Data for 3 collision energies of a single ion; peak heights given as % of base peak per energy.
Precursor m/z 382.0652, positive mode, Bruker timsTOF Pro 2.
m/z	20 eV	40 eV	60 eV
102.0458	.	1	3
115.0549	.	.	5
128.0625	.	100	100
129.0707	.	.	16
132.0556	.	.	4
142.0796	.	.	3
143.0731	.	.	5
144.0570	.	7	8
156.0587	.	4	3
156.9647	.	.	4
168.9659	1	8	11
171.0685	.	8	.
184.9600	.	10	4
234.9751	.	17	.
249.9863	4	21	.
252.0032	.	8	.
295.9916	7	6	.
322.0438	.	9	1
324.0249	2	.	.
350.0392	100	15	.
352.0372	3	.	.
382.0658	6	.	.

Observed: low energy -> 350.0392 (C16H17BrNO3+) base peak; high energy -> 128.0625 (C10H8+) base peak.
Identify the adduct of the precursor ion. [M+H]+
Fragment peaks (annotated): 350.0392 C16H17BrNO3+; 249.9863 C11H9BrNO+; 234.9751 C11H8BrO+; 168.9659 C7H6Br+; 129.0707 C10H9+; 128.0625 C10H8+
Elemental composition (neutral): C17H20BrNO4
Structure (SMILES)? COC(C(=O)N1CC(C(=O)O)C(c2ccc(Br)cc2)C1)C1CC1
What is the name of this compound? rac-(3R,4S)-4-(4-bromophenyl)-1-(2-cyclopropyl-2-methoxyacetyl)pyrrolidine-3-carboxylic acid
